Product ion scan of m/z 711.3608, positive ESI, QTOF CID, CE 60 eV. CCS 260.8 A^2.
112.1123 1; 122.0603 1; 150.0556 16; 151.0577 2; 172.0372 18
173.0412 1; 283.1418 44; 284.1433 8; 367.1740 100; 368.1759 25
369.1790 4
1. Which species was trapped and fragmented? [2M+Na]+
2. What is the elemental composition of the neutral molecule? C18H24N4O3
3. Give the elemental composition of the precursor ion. C36H48N8NaO6+
4. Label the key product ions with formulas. 367.1740 C18H24N4NaO3+, 283.1418 C15H20N2NaO2+, 172.0372 C8H7NNaO2+
5. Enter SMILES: Cc1nc(C2(NC(=O)Cn3cccc(C)c3=O)CCCCCC2)no1
